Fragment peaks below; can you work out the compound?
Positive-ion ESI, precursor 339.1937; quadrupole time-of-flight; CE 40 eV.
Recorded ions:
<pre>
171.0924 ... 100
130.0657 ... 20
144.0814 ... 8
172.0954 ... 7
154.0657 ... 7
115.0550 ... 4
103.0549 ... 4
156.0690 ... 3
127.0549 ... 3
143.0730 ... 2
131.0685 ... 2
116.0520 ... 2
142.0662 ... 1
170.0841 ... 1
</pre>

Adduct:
[M+H]+
Top-ranked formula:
C18H22N6O
Enter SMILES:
Cn1cc(CN2CCC(O)(Cn3ccnn3)C2)c(-c2ccccc2)n1
